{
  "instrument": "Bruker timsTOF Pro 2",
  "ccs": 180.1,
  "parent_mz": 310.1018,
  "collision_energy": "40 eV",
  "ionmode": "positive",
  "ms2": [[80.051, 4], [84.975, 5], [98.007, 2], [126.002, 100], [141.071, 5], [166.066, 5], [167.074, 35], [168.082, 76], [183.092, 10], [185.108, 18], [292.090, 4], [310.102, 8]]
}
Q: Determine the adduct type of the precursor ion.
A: [M+H]+
Q: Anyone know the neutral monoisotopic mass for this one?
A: 309.0936
Q: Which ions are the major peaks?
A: 168.082 C12H10N+; 167.074 C12H9N+; 126.002 C5H4NOS+
Q: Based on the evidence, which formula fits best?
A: C17H15N3OS
Q: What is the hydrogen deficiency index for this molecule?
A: 12
Q: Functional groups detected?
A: amide; benzene ring; pyridine
Q: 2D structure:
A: Cc1nscc1C(=O)NC(c1ccccc1)c1cccnc1
